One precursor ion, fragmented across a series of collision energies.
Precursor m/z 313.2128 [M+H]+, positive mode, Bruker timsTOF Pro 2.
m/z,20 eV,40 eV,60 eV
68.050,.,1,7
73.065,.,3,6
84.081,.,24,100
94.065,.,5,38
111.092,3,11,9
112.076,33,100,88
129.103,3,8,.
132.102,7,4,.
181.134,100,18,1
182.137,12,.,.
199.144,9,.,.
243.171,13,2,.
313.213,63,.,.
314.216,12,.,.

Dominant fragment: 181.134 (C10H17N2O+) at low energy, 84.081 (C5H10N+) at high energy.
Fragments: 243.171 C12H23N2O3+, 181.134 C10H17N2O+, 112.076 C6H10NO+, 111.092 C6H11N2+, 94.065 C6H8N+, 84.081 C5H10N+
Formula: C16H28N2O4
Smiles: O=C(NC(C)(CC)CC(=O)O)C1CCN(C(=O)C(C)C)CC1
